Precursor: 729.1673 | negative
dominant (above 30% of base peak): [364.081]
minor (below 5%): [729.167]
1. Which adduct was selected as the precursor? [2M-H]-
2. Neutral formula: C18H14F3NO4
3. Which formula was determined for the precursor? C36H27F6N2O8-
4. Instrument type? Bruker timsTOF Pro 2
5. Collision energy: 20 eV
6. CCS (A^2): 247.9
